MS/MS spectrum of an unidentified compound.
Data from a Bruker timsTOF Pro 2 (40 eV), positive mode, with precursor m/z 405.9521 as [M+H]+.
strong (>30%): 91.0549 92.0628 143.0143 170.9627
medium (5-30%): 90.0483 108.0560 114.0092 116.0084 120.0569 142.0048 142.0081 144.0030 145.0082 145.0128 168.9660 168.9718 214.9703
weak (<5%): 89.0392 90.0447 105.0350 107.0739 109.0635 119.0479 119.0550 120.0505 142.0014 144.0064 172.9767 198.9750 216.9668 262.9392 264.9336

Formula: C14H13BrClNO4S
Smiles: COc1cc(C)c(Br)cc1S(=O)(=O)Nc1cc(Cl)ccc1O
